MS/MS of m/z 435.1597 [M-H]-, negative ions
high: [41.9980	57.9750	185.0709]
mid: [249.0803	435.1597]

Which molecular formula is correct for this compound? C22H24N6O2S. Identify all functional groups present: amide; benzene ring; indole; piperidine; pyrimidine. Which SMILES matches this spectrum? CC1CCCN(c2nn3c(C(=O)NCCc4c[nH]c5ccccc45)cc(=O)nc3s2)C1. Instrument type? Orbitrap ID-X. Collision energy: NCE 30%.
